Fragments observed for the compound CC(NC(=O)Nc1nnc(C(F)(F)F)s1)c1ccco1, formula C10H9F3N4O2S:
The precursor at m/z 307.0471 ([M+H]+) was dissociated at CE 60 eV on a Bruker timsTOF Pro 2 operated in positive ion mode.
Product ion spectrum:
strong (>30%): 95.0496 [C6H7O+] 169.9993 [C3H3F3N3S+]
medium (5-30%): 67.0567 68.9948 [CF3+] 85.9715 86.9725 91.0093 111.0181 149.9937 [C3H2F2N3S+]
weak (<5%): 110.9901
Ion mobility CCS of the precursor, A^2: 236.3
